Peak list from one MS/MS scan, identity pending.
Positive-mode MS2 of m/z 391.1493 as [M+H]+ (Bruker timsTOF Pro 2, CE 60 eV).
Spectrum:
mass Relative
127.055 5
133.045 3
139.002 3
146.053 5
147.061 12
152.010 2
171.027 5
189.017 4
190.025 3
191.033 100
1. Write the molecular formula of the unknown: C20H23FN2O3S
2. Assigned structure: CC(C)(C(=O)O)C(=O)N1CCN(Cc2ccc(-c3cccc(F)c3)s2)CC1
